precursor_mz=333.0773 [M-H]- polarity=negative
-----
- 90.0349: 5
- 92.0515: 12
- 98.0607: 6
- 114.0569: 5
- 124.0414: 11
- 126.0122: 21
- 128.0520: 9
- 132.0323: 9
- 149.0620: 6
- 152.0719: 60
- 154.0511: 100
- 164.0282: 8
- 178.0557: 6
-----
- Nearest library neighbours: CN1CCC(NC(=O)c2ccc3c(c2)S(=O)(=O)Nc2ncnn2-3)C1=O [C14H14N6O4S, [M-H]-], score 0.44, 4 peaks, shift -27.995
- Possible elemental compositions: C12H24ClFO3S2 (+1.9 ppm), C15H15ClN4O3 (+3.9 ppm), C14H16F2O7 (-5.5 ppm); 100 CHNOPSFCl formulas within 10 ppm
- Identify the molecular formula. C15H15ClN4O3
- Which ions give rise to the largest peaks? 124.0414 C6H6NO2-, 114.0569 C5H8NO2-, 98.0607 C5H8NO-
- Equivalents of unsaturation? 10
- Which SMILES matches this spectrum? n1nn(-c2ccccc2Cl)c(C)c1C(=O)N1CCCC1C(=O)O
- Name: 1-[1-(2-chlorophenyl)-5-methyl-1H-1,2,3-triazole-4-carbonyl]pyrrolidine-2-carboxylic acid
- MS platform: Bruker timsTOF Pro 2
- CE: 40 eV
- Collision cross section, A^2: 183.0
